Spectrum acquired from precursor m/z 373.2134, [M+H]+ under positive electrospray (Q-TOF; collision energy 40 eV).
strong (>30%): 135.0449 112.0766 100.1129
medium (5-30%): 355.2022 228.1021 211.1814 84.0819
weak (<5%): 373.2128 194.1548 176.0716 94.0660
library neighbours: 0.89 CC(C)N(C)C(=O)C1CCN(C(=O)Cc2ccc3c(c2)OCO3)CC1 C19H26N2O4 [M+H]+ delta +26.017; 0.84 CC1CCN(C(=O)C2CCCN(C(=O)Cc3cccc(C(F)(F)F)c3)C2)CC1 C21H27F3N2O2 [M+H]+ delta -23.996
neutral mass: 372.2049
formula: C21H28N2O4
precursor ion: C21H29N2O4+
fragments: 135.0449 C8H7O2+; 112.0766 C6H10NO+; 100.1129 C6H14N+
diagnostic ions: 135.0449 = methylenedioxybenzyl or methoxybenzoyl; 84.0819 = tetrahydropyridinium (piperidine type)
smiles: CC1CCCN(C(=O)C2CCN(C(=O)Cc3ccc4c(c3)OCO4)CC2)C1
name: 2-(1,3-dioxaindan-5-yl)-1-[4-(3-methylpiperidine-1-carbonyl)piperidin-1-yl]ethan-1-one
